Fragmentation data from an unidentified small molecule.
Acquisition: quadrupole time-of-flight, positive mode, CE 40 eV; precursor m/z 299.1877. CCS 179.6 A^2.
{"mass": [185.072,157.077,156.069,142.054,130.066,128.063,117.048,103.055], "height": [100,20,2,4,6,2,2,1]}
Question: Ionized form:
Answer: [M+H]+
Question: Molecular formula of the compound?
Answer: C17H22N4O
Question: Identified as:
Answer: N-methyl-1-[4-(4-methyl-1H-pyrazol-1-yl)benzoyl]piperidin-3-amine
Question: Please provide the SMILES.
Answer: CNC1CCCN(C(=O)c2ccc(-n3cc(C)cn3)cc2)C1
